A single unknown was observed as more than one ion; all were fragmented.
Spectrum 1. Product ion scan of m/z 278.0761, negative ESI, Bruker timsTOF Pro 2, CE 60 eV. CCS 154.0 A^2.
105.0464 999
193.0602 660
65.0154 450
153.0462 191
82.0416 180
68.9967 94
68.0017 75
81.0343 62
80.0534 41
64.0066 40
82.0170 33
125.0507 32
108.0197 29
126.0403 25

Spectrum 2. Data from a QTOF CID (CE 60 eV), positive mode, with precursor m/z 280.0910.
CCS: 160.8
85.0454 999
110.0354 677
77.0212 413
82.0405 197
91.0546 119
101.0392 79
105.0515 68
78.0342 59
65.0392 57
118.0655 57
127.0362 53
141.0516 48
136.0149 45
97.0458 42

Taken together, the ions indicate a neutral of 279.0834 from 278.0761 as [M-H]-, 279.0837 from 280.0910 as [M+H]+.
Q: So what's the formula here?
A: C10H12F3N3O3
Q: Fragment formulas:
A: from the [M+H]+ precursor, 110.0354 C4H4N3O+, 105.0515 C5H7F2+, 85.0454 C5H6F+, 82.0405 C3H4N3+, 77.0212 C3H3F2+
Q: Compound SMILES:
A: CC(C)(CC(=O)Nc1cc(C(=O)O)[nH]n1)C(F)(F)F
Q: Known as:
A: 3-(4,4,4-trifluoro-3,3-dimethylbutanamido)-1H-pyrazole-5-carboxylic acid
